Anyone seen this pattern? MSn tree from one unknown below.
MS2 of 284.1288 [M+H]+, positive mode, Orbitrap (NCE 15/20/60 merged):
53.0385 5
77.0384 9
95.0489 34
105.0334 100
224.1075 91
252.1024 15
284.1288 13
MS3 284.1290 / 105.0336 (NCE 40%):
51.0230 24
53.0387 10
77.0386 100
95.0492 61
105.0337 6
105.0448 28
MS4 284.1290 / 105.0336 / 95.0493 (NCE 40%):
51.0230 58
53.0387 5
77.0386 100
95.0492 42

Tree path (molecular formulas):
C17H18NO3+, minus C10H13NO2 gives C7H5O+
1. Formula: C17H17NO3
2. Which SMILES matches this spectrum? C(=O)(OC)C(Cc1ccccc1)NC(=O)c1ccccc1
3. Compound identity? N-Benzoyl-L-Phenylalanine Methyl Ester
